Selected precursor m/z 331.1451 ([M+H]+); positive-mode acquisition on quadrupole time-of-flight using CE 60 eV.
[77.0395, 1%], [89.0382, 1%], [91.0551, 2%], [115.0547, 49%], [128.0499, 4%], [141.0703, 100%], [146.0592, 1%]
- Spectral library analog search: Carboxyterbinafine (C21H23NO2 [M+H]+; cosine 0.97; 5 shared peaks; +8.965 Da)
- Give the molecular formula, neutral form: C21H18N2O2
- Which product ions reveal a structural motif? 91.0551 = benzyl/tropylium
- SMILES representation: O=C1CC(C(=O)NCc2ccc3ccccc3c2)c2ccccc2N1
